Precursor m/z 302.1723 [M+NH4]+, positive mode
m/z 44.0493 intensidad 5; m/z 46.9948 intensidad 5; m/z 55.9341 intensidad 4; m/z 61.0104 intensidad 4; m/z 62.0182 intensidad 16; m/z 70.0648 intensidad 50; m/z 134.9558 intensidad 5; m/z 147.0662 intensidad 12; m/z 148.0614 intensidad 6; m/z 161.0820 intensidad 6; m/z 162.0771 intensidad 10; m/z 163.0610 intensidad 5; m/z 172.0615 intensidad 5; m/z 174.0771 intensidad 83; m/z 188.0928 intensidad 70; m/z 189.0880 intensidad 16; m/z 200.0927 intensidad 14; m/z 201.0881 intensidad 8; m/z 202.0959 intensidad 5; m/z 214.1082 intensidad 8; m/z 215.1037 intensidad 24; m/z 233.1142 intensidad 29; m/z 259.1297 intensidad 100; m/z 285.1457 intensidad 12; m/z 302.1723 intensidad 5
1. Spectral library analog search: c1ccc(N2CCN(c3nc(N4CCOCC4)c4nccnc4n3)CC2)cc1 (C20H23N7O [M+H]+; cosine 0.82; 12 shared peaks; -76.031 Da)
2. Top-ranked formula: C14H16N6O
3. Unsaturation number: 10
4. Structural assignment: Cn1ncc2c(Nc3ccccc3)nc(NCCO)nc21
5. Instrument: Orbitrap ID-X
6. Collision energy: NCE 60
